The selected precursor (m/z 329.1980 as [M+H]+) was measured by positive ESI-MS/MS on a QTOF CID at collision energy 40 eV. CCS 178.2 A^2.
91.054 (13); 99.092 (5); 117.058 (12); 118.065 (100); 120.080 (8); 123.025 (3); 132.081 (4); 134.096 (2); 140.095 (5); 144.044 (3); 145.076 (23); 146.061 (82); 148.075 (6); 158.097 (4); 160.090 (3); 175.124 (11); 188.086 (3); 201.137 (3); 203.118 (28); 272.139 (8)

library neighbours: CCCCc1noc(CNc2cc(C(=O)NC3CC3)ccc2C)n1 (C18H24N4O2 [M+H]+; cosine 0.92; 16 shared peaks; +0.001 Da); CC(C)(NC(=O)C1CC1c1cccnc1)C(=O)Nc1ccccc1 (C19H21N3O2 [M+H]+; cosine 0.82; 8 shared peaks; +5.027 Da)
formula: C18H24N4O2
fragments: 203.118 C12H15N2O+, 146.061 C9H8NO+, 118.065 C8H8N+
smiles: Cc1ccc(C(=O)NC2CC2)cc1NCc1nc(CC(C)C)no1
